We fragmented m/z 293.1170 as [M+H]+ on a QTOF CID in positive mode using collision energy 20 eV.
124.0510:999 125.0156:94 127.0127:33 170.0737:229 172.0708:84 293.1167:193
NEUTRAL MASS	292.1091
CANDIDATE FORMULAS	C19H16O3 (-0.8 ppm), C14H17ClN4O (+2.2 ppm), C14H25ClS2 (+3.8 ppm), C12H13FN6O2 (+4.5 ppm), C7H11F3N10 (-7.9 ppm); 40 CHNOPSFCl formulas within 10 ppm
FORMULA	C14H17ClN4O
DIAGNOSTIC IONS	125.0156 = chlorobenzyl
SMILES	CCN(Cc1cccc(Cl)c1)C(=O)Nc1cnn(C)c1
